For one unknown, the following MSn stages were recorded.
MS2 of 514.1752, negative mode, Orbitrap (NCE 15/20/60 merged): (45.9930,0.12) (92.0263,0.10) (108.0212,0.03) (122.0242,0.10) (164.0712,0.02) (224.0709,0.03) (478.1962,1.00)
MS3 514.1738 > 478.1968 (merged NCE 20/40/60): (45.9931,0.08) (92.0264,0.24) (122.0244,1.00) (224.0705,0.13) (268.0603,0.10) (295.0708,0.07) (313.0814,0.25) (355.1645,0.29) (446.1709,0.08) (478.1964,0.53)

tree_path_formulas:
C26H29ClN3O6- -(ClH)-> C26H28N3O6-
{"adduct": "[M+Cl]-", "formula": "C26H29N3O6", "smiles": "c1cc(C2C(C(=O)OC)=C(C)NC(C)=C2C(=O)OCCN(C)Cc2ccccc2)cc([N+](=O)[O-])c1", "name": "Nicardipine"}
